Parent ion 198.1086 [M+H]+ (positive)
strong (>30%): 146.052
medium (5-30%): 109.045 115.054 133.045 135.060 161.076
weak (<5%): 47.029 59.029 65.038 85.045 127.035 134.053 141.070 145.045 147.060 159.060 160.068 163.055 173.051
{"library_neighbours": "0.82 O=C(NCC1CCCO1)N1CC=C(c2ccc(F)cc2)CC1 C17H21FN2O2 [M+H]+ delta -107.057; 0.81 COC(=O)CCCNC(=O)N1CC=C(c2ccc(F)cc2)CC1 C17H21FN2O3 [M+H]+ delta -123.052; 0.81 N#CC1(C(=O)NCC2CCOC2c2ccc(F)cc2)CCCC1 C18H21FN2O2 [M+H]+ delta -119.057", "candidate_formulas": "C5H15N3O5 (+0.8 ppm), C11H13F2N (-1.4 ppm)", "formula": "C11H13F2N", "fragments": "161.076 C11H10F+, 146.052 C10H7F+, 109.045 C7H6F+", "diagnostic_ions": "109.045 = fluorobenzyl", "rdbe": "5", "smiles": "C(Cc1ccc(F)cc1)C(=CF)CN", "name": "Mofegiline", "instrument": "Orbitrap ID-X", "collision_energy": "NCE 60"}
